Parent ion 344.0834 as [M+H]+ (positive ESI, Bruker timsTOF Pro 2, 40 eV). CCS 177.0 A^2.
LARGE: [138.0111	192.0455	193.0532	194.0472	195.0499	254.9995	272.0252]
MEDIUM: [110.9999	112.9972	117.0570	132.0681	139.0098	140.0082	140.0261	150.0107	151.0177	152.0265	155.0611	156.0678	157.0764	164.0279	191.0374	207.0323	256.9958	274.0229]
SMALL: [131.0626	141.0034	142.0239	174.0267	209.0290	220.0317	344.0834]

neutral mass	343.0757
precursor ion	C14H19ClN3O3S+
fragments	272.0252 C10H11ClN3O2S+; 254.9995 C10H8ClN2O2S+; 193.0532 C10H10ClN2+
formula	C14H18ClN3O3S
rdbe	7
groups	alcohol; sulfonamide; benzene ring; pyrazole; aryl chloride
name	1-(2-chlorophenyl)-N-(1-hydroxybutan-2-yl)-5-methyl-1H-pyrazole-4-sulfonamide
smiles	c1cccc(Cl)c1-n1ncc(S(=O)(=O)NC(CC)CO)c1C
